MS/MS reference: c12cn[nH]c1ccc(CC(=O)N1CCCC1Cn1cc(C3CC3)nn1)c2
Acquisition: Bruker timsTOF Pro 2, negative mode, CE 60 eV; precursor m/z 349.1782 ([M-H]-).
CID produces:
<mz>130.053</mz><i>100</i>|<mz>226.099</mz><i>37</i>|<mz>169.077</mz><i>31</i>|<mz>184.088</mz><i>31</i>|<mz>224.083</mz><i>22</i>|<mz>129.046</mz><i>20</i>|<mz>240.115</mz><i>18</i>|<mz>167.061</mz><i>15</i>|<mz>157.041</mz><i>10</i>|<mz>143.061</mz><i>8</i>|<mz>198.103</mz><i>8</i>|<mz>142.040</mz><i>7</i>|<mz>156.059</mz><i>7</i>|<mz>182.074</mz><i>6</i>|<mz>170.075</mz><i>6</i>|<mz>144.057</mz><i>6</i>|<mz>197.059</mz><i>6</i>|<mz>238.099</mz><i>6</i>|<mz>198.066</mz><i>4</i>|<mz>155.061</mz><i>3</i>
